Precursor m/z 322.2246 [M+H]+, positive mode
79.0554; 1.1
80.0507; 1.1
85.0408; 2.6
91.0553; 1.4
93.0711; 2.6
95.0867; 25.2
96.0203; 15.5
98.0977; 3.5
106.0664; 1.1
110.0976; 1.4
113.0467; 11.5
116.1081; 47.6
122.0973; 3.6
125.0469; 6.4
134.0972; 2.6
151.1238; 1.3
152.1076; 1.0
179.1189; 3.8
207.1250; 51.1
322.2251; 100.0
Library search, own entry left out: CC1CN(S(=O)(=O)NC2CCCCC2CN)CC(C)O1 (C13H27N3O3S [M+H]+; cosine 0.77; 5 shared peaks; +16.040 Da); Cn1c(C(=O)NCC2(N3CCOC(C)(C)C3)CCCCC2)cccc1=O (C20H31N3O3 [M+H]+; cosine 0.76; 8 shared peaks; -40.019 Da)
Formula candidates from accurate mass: C13H28FN5O3 (-0.9 ppm), C14H32N3O3P (-2.5 ppm), C16H27N5O2 (+2.6 ppm); 10 CHNOPSFCl formulas within 10 ppm
Elemental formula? C16H27N5O2
Which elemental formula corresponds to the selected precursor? C16H28N5O2+
Rings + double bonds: 6
Proposed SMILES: CC1(C)CN(C2(CNC(=O)c3c[nH]nn3)CCCCC2)CCO1
Instrument: Bruker timsTOF Pro 2
CE: 20/40/60 eV combined
Collision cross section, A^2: 177.4
